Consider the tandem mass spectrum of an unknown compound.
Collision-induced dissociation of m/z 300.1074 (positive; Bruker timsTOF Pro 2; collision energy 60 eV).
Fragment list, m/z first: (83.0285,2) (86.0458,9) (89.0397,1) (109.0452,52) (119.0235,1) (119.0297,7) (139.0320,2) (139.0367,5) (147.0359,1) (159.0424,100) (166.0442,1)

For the [M+H]+ case the neutral comes to 300.1074 - 1.0073 = 299.1001 Da.
Accurate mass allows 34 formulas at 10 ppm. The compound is C12H12F3N5O (+2.4 ppm, 8 rings plus double bonds).
Taking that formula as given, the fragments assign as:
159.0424 C8H6F3+, loss of C4H7N5O
109.0452 C7H6F+, loss of C5H7F2N5O
86.0458 CH4N5+, loss of C11H9F3O
Structural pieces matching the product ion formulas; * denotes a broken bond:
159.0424 *C(*)c1cccc(C(F)(F)F)c1
86.0458 *Nc1nnn[nH]1
Candidate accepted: CCC(C(=O)Nc1nnn[nH]1)c1cccc(C(F)(F)F)c1, C12H12F3N5O.
